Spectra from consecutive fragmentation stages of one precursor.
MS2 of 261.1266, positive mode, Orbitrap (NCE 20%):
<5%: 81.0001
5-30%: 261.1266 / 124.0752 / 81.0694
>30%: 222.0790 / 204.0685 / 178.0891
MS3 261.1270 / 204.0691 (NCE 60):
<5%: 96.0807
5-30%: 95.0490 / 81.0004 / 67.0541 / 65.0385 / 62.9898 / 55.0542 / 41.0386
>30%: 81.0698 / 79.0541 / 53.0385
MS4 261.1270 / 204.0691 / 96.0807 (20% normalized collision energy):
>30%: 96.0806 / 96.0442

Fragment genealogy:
C11H21N2O3S+, minus C3H7N gives C8H14NO3S+, minus C2H4O3S gives C6H10N+
adduct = [M+H]+
formula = C11H20N2O3S
smiles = CS(=O)(=O)CC1CCCN(C(=O)NC2CC2)C1
